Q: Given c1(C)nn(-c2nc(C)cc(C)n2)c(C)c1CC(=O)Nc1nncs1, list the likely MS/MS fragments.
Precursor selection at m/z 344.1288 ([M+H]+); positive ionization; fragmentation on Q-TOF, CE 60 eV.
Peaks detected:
**MAJOR, 30-100%** 107.0606 [C6H7N2+],174.1031,215.1299 [C12H15N4+]
**MODERATE, 5-30%** 133.0764,134.0719 [C7H8N3+],147.0922,158.0713,159.0789,172.0872 [C10H10N3+],172.0998,173.0985,188.1187,198.1033 [C12H12N3+],199.0985 [C11H11N4+],200.1058,243.1246 [C13H15N4O+]
Ion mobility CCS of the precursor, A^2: 185.6
